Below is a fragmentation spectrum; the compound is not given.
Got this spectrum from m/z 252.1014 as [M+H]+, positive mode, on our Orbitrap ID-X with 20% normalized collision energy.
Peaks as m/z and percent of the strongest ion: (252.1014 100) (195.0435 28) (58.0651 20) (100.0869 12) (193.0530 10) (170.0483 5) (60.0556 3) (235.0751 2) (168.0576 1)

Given [M+H]+, one obtains M = 252.1014 - 1.0073 = 251.0941 Da.
Exam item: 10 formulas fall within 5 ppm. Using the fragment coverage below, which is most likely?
C6H11F2N7O2 -0.4 ppm, 64%
C8H17N3O4S +0.6 ppm, 99%
C11H14ClN5 +1.4 ppm, 100%
C7H15FN5O2P -2.5 ppm, 64%
Result: C11H14ClN5 (+1.4 ppm, RDBE 7). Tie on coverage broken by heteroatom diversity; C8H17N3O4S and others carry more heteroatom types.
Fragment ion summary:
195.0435 C8H8ClN4+, loss of C3H7N
193.0530 C10H10ClN2+, loss of CH5N3
170.0483 C7H9ClN3+, loss of C4H6N2
100.0869 C4H10N3+, loss of C7H5ClN2
58.0651 C3H8N+, loss of C8H7ClN4
Pieces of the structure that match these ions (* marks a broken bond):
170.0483 *N=C(N)N(*)c1ccc(Cl)cc1
Hit: Cycloguanil, C11H14ClN5, CC1(C)N=C(N)N=C(N)N1c1ccc(Cl)cc1
